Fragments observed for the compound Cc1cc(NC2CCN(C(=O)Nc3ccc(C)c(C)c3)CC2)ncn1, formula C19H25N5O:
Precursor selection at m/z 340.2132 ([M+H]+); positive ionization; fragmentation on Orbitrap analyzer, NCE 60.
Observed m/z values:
42.034(0.04), 55.054(0.11), 56.049(0.19), 67.054(0.12), 84.080(0.39), 95.060(0.02), 107.073(0.03), 110.071(1.00), 136.050(0.38), 148.087(0.11), 162.127(0.08), 191.092(0.06), 193.144(0.09), 219.124(0.08)
